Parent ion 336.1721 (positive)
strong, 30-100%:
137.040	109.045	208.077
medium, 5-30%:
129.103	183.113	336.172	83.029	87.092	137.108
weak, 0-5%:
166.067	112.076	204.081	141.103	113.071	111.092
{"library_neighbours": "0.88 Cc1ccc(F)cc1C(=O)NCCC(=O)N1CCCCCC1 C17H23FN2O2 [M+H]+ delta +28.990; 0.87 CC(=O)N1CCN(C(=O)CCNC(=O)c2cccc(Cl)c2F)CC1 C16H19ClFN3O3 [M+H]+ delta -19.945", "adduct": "[M+H]+", "neutral_mass": "335.1645", "candidate_formulas": "C17H22FN3O3 (+0.9 ppm), C17H25N3O2S (-5.7 ppm), C13H18FN9O (+8.9 ppm); 35 CHNOPSFCl formulas within 10 ppm", "formula": "C17H22FN3O3", "fragments": "208.077 C11H11FNO2+; 183.113 C9H15N2O2+; 137.040 C8H6FO+; 129.103 C6H13N2O+; 109.045 C7H6F+", "diagnostic_ions": "109.045 = fluorobenzyl", "smiles": "Cc1ccc(F)cc1C(=O)NCCC(=O)N1CCN(C(C)=O)CC1", "instrument": "Bruker timsTOF Pro 2", "collision_energy": "20/40/60 eV combined", "ccs": "180.7"}
